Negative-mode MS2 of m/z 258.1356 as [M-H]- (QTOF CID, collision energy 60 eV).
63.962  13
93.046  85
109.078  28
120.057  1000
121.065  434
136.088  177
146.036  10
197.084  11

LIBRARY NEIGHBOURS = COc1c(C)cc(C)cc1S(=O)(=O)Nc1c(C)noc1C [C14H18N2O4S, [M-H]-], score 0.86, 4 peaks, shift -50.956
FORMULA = C13H17N5O
FRAGMENTS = 136.088 C7H10N3-, 120.057 C6H6N3-, 93.046 C5H5N2-
GROUPS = amide; pyrazole; pyrimidine
SMILES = Cc1c(C(=O)Nc2cnc(C(C)C)nc2)cnn1C
